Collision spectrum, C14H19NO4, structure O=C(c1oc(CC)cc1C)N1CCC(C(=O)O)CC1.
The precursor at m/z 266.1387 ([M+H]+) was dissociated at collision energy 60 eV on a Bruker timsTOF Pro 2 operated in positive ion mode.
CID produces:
STRONG [> 30 %]: m/z 137.060 [C8H9O2+]
MEDIUM [5–30 %]: m/z 77.039 [C6H5+] / 79.055 [C6H7+] / 81.071 [C6H9+] / 94.042 [C6H6O+] / 122.037 [C7H6O2+]
WEAK [≤ 5 %]: m/z 66.047 [C5H6+] / 91.055 [C7H7+]
CCS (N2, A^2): 160.8
